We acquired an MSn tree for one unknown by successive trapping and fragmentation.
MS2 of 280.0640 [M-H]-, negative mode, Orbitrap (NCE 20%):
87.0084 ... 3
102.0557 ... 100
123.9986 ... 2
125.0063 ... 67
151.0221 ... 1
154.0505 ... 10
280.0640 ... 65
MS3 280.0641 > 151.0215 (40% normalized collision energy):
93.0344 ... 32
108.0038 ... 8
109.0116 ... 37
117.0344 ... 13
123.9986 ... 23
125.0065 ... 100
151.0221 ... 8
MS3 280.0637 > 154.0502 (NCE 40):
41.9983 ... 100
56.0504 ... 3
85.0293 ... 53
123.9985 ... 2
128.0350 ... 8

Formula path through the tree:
C13H14NO4S- -(C5H7NO3)-> C8H7OS-
C13H14NO4S- -(C6H6OS)-> C7H8NO3-
{"formula": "C13H15NO4S", "smiles": "CC(C)(NC(=O)C1CSc2ccccc2O1)C(=O)O"}
